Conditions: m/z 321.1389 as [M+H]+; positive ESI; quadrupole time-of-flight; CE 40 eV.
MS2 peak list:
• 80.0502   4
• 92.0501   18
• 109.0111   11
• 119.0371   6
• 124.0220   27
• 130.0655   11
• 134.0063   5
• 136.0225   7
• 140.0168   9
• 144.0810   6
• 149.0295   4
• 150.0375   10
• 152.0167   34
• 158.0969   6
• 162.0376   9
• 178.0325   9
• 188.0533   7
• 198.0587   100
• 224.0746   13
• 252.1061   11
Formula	C15H20N4O2S
Smiles	CCS(=O)(=O)c1ccccc1N1CCC(n2ccnn2)CC1
